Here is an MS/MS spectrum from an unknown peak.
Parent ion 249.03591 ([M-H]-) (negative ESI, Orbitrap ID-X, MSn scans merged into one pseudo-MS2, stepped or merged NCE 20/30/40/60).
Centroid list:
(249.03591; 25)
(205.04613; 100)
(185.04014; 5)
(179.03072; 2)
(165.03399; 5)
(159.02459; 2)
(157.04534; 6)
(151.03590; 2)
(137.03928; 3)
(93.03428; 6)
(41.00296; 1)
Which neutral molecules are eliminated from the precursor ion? CO2 (carbon dioxide) to 205.04613. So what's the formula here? C13H8F2O3. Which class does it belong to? Benzene and substituted derivatives / Biphenyls and derivatives. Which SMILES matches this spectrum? O=C(O)c1cc(-c2ccc(F)cc2F)ccc1O. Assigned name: diflunisal.
